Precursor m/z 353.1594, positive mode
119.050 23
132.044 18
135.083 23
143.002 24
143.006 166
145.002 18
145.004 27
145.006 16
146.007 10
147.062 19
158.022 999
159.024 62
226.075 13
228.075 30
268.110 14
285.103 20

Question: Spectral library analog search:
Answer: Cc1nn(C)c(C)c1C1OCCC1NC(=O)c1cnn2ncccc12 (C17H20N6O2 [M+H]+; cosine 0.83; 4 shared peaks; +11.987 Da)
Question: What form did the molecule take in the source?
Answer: [M+Na]+
Question: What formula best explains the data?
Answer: C17H22N4O3
Question: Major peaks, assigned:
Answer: 228.075 C10H11N3NaO2+, 158.022 C7H5NNaO2+
Question: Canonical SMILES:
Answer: Cc1ccc(C(=O)N2CCCC(c3noc(C(C)C)n3)C2)c(=O)[nH]1
Question: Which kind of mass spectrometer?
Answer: Bruker timsTOF Pro 2
Question: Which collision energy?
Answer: 40 eV
Question: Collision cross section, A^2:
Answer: 183.4
